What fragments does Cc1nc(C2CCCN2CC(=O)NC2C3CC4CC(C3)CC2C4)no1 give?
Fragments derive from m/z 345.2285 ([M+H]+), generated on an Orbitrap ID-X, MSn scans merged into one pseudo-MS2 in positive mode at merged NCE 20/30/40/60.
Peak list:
41.0386 | 4 [C3H5+] / 43.0178 | 7 [C2H3O+] / 51.0229 | 7 [C4H3+] / 55.0542 | 8 [C4H7+] / 65.0385 | 3 [C5H5+] / 67.0542 | 10 [C5H7+] / 70.0650 | 12 [C4H8N+] / 77.0385 | 13 / 79.0542 | 27 [C6H7+] / 81.0698 | 13 [C6H9+] / 82.0650 | 15 [C5H8N+] / 91.0542 | 14 / 93.0698 | 27 [C7H9+] / 95.0491 | 16 [C6H7O+] / 107.0855 | 12 [C8H11+] / 135.1167 | 98 [C10H15+] / 157.0759 | 3 / 166.0974 | 13 [C8H12N3O+] / 175.0866 | 9 / 261.1961 | 100 [C16H25N2O+]
